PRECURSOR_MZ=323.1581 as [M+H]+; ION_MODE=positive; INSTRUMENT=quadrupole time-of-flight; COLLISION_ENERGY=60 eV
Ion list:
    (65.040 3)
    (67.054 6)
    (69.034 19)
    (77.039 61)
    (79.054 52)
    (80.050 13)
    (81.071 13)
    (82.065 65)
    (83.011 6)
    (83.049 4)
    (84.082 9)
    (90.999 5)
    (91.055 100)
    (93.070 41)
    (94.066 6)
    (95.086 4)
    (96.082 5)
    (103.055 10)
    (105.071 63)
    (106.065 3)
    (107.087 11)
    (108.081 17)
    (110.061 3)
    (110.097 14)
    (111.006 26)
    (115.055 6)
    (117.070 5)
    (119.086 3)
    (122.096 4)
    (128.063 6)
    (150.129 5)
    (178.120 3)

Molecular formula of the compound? C14H21F3N2O3. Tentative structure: C1(C(N)=O)CCOC1CC1CCN(C(=O)CC(F)(F)F)CC1. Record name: (2R,3R)-2-{[1-(3,3,3-trifluoropropanoyl)piperidin-4-yl]methyl}oxolane-3-carboxamide.
